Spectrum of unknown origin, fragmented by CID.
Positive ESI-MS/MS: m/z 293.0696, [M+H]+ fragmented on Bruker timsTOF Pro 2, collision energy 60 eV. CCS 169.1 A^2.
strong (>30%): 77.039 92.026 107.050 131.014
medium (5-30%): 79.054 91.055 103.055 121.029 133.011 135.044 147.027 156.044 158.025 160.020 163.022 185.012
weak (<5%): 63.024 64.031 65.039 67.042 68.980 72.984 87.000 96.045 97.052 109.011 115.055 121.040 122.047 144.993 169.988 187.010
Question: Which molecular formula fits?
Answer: C14H13ClN2O3
Question: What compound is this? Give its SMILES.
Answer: COc1cccc(C(=O)Nc2cc(Cl)c(=O)n(C)c2)c1
